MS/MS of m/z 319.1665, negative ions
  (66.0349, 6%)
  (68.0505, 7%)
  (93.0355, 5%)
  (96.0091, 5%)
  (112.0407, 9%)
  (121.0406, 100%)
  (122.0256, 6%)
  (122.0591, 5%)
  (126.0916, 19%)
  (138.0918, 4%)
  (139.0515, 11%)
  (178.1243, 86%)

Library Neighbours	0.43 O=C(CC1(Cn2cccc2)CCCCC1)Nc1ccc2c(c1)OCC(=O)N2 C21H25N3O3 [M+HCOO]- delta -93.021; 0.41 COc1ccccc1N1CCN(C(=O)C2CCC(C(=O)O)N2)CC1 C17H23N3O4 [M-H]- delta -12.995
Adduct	[M-H]-
Neutral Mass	320.1736
Formula	C17H24N2O4
Fragments	178.1243 C11H16NO-, 139.0515 C6H7N2O2-, 126.0916 C7H12NO-, 121.0406 C6H5N2O-, 112.0407 C5H6NO2-
Groups	amide; alcohol; furan
Smiles	NC(=O)c1ccc(CNC(=O)C2CC(O)(C3CCCCC3)C2)o1
Instrument	Bruker timsTOF Pro 2
Collision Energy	40 eV
Ccs	180.2
